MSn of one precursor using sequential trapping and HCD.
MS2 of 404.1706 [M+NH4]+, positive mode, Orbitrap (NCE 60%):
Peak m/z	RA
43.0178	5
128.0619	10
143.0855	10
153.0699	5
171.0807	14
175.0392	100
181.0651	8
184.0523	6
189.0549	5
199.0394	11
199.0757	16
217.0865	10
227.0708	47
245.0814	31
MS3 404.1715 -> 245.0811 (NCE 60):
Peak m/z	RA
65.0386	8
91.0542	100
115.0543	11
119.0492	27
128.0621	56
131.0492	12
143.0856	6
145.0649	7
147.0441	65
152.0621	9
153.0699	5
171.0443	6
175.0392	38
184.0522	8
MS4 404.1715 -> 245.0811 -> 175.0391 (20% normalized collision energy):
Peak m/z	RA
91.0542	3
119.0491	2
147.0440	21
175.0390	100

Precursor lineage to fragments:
C21H26NO7+ -(C7H13NO3)-> C14H13O4+ -(C4H6O)-> C10H7O3+
Question: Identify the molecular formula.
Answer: C21H22O7
Question: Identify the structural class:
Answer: Pyranocoumarins
Question: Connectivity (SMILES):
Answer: CC=C(C)C(=O)OC1c2c(ccc3ccc(=O)oc23)OC(C)(C)C1OC(C)=O
